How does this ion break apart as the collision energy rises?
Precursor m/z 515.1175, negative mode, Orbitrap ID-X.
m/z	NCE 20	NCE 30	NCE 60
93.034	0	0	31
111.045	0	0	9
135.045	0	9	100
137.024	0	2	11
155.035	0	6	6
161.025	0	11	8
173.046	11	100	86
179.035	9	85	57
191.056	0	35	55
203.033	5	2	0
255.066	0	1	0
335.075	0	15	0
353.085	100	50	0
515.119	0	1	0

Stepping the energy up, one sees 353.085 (C16H17O9-) lose its lead to 135.045 (C8H7O2-).
Q: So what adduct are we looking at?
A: [M-H]-
Q: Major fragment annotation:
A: 353.085 C16H17O9-; 191.056 C7H11O6-; 179.035 C9H7O4-; 173.046 C7H9O5-; 161.025 C9H5O3-; 137.024 C7H5O3-; 135.045 C8H7O2-; 93.034 C6H5O-
Q: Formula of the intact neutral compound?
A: C25H24O12
Q: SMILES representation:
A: O=C(C=Cc1ccc(O)c(O)c1)OC1CC(O)(C(=O)O)CC(O)C1OC(=O)C=Cc1ccc(O)c(O)c1
Q: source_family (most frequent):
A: Asteraceae
